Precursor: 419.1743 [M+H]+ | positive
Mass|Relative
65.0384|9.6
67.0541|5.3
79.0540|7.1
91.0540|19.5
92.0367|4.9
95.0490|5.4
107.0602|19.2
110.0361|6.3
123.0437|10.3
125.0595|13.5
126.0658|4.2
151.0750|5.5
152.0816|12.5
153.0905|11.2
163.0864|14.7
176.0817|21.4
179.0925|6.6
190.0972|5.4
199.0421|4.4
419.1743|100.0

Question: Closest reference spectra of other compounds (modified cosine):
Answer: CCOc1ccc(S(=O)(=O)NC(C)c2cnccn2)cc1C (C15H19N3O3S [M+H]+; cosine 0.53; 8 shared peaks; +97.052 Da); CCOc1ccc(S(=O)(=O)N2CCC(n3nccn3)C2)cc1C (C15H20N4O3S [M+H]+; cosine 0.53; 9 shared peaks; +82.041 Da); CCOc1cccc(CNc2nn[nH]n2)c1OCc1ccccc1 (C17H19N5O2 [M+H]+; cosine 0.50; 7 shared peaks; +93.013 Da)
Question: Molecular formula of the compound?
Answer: C20H26N4O4S
Question: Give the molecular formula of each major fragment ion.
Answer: 176.0817 C9H10N3O+; 107.0602 C6H7N2+; 91.0540 C7H7+
Question: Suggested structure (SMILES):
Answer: CCOc1ccc(S(=O)(=O)N2CC3CN(c4nccc(OC)n4)CC3C2)cc1C
Question: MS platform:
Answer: Orbitrap ID-X, MSn scans merged into one pseudo-MS2
Question: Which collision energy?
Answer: merged NCE 20/40/45/60
